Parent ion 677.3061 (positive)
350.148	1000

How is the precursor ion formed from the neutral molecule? [2M+Na]+. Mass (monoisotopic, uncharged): 327.1583. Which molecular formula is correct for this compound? C18H21N3O3. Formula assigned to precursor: C36H42N6NaO6+. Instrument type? Bruker timsTOF Pro 2. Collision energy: 40 eV. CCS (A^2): 252.5.
